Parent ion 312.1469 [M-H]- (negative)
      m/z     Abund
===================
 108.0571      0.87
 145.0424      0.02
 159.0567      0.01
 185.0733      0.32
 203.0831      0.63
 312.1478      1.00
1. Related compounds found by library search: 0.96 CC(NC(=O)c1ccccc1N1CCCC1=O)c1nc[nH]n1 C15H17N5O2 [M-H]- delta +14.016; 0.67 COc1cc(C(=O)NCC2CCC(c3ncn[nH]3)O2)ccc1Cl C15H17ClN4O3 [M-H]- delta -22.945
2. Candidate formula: C16H19N5O2
3. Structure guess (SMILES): Cc1nnc(C(C)NC(=O)c2ccccc2N2CCCC2=O)[nH]1
4. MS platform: Bruker timsTOF Pro 2
5. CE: stepped 20/40/60 eV
6. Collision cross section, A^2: 174.3
